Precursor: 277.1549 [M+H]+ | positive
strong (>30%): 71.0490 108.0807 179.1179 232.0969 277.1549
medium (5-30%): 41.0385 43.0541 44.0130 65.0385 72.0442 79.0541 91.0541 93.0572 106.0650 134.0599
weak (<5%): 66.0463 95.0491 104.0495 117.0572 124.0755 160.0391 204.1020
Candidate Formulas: C15H20N2O3 (+0.8 ppm), C13H22F2N2S (+1.6 ppm), C8H20N8OS (-1.6 ppm), C10H21ClN6O (+3.9 ppm), C9H21N6O2P (+4.6 ppm); 6 CHNOPSFCl formulas within 5 ppm
Formula: C15H20N2O3
Fragments: 232.0969 C13H14NO3+; 179.1179 C10H15N2O+; 108.0807 C7H10N+; 71.0490 C4H7O+; 44.0130 CH2NO+
Neutral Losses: C2H7N (dimethylamine or ethylamine) to 232.0969
Rdbe: 7
Smiles: CCNC(=O)c1ccc(C)c(NC(=O)C2CCCO2)c1
Instrument: Orbitrap ID-X, MSn scans merged into one pseudo-MS2
Collision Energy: stepped or merged NCE 20/30/40/60
